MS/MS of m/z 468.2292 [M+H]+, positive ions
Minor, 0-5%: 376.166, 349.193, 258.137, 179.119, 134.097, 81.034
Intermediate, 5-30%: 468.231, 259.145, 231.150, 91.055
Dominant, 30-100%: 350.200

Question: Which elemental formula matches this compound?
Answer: C29H29N3O3
Question: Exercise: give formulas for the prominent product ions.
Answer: 350.200 C22H26N2O2+; 259.145 C15H19N2O2+; 91.055 C7H7+
Question: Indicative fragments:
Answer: 91.055 = benzyl/tropylium
Question: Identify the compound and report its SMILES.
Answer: N#Cc1ccc(OCc2ccc(C(=O)N3CC4CCC3C3CN(Cc5ccccc5)CC43)o2)cc1
Question: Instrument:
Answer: Bruker timsTOF Pro 2
Question: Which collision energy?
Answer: 40 eV
Question: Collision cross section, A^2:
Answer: 207.2
